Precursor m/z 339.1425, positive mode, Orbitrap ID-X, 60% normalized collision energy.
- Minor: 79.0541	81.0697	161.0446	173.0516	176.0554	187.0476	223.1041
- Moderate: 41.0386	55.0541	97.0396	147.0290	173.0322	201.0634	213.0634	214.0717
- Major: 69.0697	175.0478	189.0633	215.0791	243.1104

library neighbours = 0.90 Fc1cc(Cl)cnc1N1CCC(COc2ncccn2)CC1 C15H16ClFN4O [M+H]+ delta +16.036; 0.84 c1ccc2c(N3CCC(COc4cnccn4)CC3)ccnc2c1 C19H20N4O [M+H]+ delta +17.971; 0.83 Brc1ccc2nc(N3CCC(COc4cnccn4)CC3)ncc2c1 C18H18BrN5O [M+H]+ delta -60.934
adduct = [M+H]+
candidate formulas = C16H17F3N4O (-0.7 ppm), C12H23ClN4O5 (-1.4 ppm), C19H16F2N4 (+2.7 ppm), C15H24F2O4S (-3.3 ppm); 29 CHNOPSFCl formulas within 5 ppm
formula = C16H17F3N4O
fragments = 243.1104 C12H14F3N2+, 189.0633 C8H8F3N2+, 175.0478 C7H6F3N2+
groups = pyridine; piperidine; trifluoromethyl
smiles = FC(F)(F)c1cc(N2CCC(COc3cnccn3)CC2)ccn1
name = 2-({1-[2-(trifluoromethyl)pyridin-4-yl]piperidin-4-yl}methoxy)pyrazine
